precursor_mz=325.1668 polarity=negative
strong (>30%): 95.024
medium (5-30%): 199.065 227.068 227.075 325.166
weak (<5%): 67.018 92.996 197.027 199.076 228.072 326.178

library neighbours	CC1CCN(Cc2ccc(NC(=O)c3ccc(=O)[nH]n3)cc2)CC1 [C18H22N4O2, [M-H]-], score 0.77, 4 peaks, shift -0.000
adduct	[M-H]-
candidate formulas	C18H22N4O2 (-0.6 ppm), C9H24FN8O2P (-1.0 ppm), C12H27ClN4O4 (+6.1 ppm), C14H28ClFN2O3 (-9.7 ppm); 31 CHNOPSFCl formulas within 10 ppm
formula	C18H22N4O2
fragments	227.068 C12H9N3O2-; 95.024 C4H3N2O-
groups	amide; tertiary amine; benzene ring; piperidine
smiles	CC1CCCN(Cc2ccc(NC(=O)c3ccc(=O)[nH]n3)cc2)C1
instrument	Bruker timsTOF Pro 2
collision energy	40 eV
ccs	194.9
